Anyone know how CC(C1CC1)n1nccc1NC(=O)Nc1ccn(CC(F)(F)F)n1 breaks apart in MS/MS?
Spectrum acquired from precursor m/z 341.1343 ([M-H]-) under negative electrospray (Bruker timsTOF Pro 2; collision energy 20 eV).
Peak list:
{"peaks": {"82.042": 13, "96.026": 6, "116.032": 9, "150.104": 100, "164.045": 53, "170.018": 35, "170.110": 6, "190.024": 29, "341.136": 42}}
